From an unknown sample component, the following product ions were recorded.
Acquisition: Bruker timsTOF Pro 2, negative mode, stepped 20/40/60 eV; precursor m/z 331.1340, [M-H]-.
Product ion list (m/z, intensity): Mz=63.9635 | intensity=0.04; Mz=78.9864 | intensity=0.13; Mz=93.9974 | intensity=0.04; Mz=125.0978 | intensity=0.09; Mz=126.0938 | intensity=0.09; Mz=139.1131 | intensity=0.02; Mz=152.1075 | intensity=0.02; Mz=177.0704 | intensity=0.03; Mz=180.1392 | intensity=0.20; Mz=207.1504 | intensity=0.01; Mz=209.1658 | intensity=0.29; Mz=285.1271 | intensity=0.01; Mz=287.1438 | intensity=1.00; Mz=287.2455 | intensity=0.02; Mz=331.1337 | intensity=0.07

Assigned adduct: [M-H]-. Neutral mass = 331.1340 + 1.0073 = 332.1413 Da.
Accurate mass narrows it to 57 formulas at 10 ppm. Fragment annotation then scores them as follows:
C13H22FN4O3P -0.2 ppm, 97%
C14H24N2O5S +2.1 ppm, 99%
C15H26ClN2O2P -2.3 ppm, 89%
C10H23F2N4O4P -3.7 ppm, 97%
C12H21FN6O2S -5.4 ppm, 99%
Rather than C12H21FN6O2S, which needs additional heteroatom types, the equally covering C14H24N2O5S is selected (+2.1 ppm, RDBE 4).
Working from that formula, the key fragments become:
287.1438 C13H23N2O3S-, loss of carbon dioxide (CO2)
209.1658 C12H21N2O-, loss of C2H2O4S
180.1392 C11H18NO-, loss of C3H5NO4S
177.0704 C6H13N2O2S-, loss of C8H10O3
126.0938 C7H12NO-, loss of C7H11NO4S
93.9974 CH4NO2S-, loss of C13H19NO3
78.9864 CH3O2S-, loss of C13H20N2O3
63.9635 O2S-, loss of C14H23N2O3
Fragment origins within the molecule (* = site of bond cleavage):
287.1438 *C1(C(=O)NC2CCN(S(C)(=O)=O)CC2)CCCCC1
209.1658 *N1CCC(NC(=O)C2(*)CCCCC2)CC1
177.0704 *NC1CCN(S(C)(=O)=O)CC1
126.0938 *NC(=O)C1(*)CCCCC1
Assigned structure CS(=O)(=O)N1CCC(NC(=O)C2(C(=O)O)CCCCC2)CC1; molecular formula C14H24N2O5S.
